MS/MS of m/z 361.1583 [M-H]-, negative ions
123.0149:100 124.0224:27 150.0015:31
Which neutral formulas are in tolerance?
C21H27ClO3 (+1.9 ppm), C19H26N2O3S (-2.3 ppm), C9H22ClF3N10 (-3.8 ppm), C15H29ClF2O5 (-4.4 ppm); 76 CHNOPSFCl formulas within 10 ppm
What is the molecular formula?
C19H26N2O3S
Elucidated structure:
c1ccc2c(c1)N(C(=O)C1CCN(C(=O)OCC)CC1)CCC(C)S2
Record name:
ethyl 4-(2-methyl-2,3,4,5-tetrahydro-1,5-benzothiazepine-5-carbonyl)piperidine-1-carboxylate
Which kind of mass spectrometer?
Bruker timsTOF Pro 2
Energy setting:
60 eV
Collision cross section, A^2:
192.1
